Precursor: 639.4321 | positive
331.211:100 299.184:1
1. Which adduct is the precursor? [2M+Na]+
2. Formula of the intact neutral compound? C16H28N4O2
3. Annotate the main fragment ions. 331.211 C16H28N4NaO2+
4. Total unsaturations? 5
5. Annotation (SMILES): CCC(C)(CNC(=O)c1nnn(CC2CCCC2)c1C)OC
6. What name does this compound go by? 1-(cyclopentylmethyl)-N-(2-methoxy-2-methylbutyl)-5-methyl-1H-1,2,3-triazole-4-carboxamide
7. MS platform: Bruker timsTOF Pro 2
8. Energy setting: 40 eV
9. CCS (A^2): 274.3
